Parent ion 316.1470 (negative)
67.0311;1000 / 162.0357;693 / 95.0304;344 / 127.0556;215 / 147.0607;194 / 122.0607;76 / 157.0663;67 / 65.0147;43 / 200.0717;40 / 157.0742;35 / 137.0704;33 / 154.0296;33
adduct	[M-H]-
formula	C17H20FN3O2
fragments	162.0357 C9H5FNO-; 127.0556 C10H7-; 95.0304 C6H4F-
name	N-[4-(4-fluorophenyl)oxan-4-yl]-2-(1H-pyrazol-1-yl)propanamide
smiles	CC(C(=O)NC1(c2ccc(F)cc2)CCOCC1)n1cccn1
instrument	Bruker timsTOF Pro 2
collision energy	60 eV
ccs	171.4
